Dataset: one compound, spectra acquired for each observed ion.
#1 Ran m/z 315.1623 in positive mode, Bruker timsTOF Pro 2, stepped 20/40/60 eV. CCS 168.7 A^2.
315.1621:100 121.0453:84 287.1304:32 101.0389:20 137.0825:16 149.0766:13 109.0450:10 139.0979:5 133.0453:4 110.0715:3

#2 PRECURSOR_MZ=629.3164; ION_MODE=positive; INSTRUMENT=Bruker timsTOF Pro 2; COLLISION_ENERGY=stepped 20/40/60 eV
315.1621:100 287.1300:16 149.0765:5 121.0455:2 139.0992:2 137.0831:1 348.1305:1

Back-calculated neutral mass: 314.1550 from 315.1623 as [M+H]+, 314.1546 from 629.3164 as [2M+H]+.
Molecular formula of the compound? C17H19FN4O
Assigned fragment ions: from the [M+H]+ precursor, 287.1304 C15H16FN4O+; 149.0766 C10H10F+; 137.0825 C6H9N4+; 121.0453 C8H6F+; 101.0389 C8H5+
Structure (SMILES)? Cc1nnc2n1CCN(C(=O)C1(c3ccc(F)cc3)CCC1)C2
Molecule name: 7-[1-(4-fluorophenyl)cyclobutanecarbonyl]-3-methyl-5H,6H,7H,8H-[1,2,4]triazolo[4,3-a]pyrazine
